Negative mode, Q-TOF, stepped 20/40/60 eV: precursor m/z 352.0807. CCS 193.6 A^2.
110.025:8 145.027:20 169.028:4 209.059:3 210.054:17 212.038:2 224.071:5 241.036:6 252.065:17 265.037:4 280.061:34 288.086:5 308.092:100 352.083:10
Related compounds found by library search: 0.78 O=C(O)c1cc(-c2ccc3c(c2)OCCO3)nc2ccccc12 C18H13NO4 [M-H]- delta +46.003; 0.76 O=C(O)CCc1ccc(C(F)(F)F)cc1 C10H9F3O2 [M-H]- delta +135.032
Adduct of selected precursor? [M-H]-
Which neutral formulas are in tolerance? C17H14F3NO4 (+1.4 ppm), C10H11F4N7O3 (+5.7 ppm), C12H20F5NOS2 (-7.6 ppm), C17H15ClF3N3 (-7.6 ppm); 98 CHNOPSFCl formulas within 10 ppm
MolecularFormula: C17H14F3NO4
Write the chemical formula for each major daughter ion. 308.092 C16H13F3NO2-, 210.054 C11H7F3N-, 145.027 C7H4F3-
Index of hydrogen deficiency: 10
Notes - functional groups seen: carboxylic acid; amide; benzene ring; furan; trifluoromethyl
Predicted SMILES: O=C(O)c1coc(C(=O)NC2(c3cccc(C(F)(F)F)c3)CCC2)c1
